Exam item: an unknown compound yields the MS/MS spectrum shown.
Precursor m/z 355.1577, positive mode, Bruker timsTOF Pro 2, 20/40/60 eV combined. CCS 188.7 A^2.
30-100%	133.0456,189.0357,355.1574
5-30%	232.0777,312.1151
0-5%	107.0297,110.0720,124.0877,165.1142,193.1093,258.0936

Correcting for [M+H]+, the parent compound comes out at 355.1577 - 1.0073 = 354.1504 Da.
Taking C19H19FN4O2 from the 64 candidates at 10 ppm (+3.4 ppm error, RDBE 12).
Main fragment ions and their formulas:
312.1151 C17H15FN3O2+, loss of C2H5N
232.0777 C13H11FNO2+, loss of C6H9N3
189.0357 C11H6FO2+, loss of C8H14N4
133.0456 C9H6F+, loss of C10H14N4O2
Annotated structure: 1-[5-(2-fluorophenyl)furan-2-carbonyl]-4-(1-methyl-1H-pyrazol-4-yl)piperazine (C19H19FN4O2), Cn1cc(N2CCN(C(=O)c3ccc(-c4ccccc4F)o3)CC2)cn1
